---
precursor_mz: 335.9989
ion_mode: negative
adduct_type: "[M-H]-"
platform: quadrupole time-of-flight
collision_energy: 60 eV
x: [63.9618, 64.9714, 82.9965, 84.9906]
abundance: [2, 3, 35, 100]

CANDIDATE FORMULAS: C12H10F3NO3S2 (+2.2 ppm), C15H10ClFNO3P (-2.7 ppm), C12H11ClF2NO4P (-6.1 ppm), C8H17Cl2N3O3S2 (-7.9 ppm), C11H8N5O4PS (+8.1 ppm); 102 CHNOPSFCl formulas within 10 ppm
FORMULA: C12H10F3NO3S2
SMILES: O=S(=O)(NCc1ccccc1OC(F)(F)F)c1ccsc1
NAME: N-{[2-(trifluoromethoxy)phenyl]methyl}thiophene-3-sulfonamide
